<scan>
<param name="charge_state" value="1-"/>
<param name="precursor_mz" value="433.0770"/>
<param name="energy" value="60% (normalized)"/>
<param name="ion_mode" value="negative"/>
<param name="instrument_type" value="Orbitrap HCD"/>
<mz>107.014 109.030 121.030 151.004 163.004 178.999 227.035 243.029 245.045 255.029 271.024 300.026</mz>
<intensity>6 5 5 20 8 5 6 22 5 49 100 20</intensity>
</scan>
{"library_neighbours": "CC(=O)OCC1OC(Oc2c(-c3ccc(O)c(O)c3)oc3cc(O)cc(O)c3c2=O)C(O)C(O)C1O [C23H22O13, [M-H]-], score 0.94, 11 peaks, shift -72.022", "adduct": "[M-H]-", "formula": "C20H18O11", "fragments": "300.026 C15H8O7-; 271.024 C14H7O6-; 255.029 C14H7O5-; 163.004 C8H3O4-; 151.004 C7H3O4-", "rdbe": "12", "class": "Flavonoids / Flavonoid glycosides", "np_class": "Shikimates and Phenylpropanoids; Flavonoids", "smiles": "Oc1cc(O)cc2oc(-c3ccc(O)c(O)c3)c(OC3OC(CO)C(O)C3O)c(=O)c12", "name": "Avicularin", "reported_from": "Psidium guajava, Polygonum aviculare, Malus pumila, Malus domestica and 60 more"}
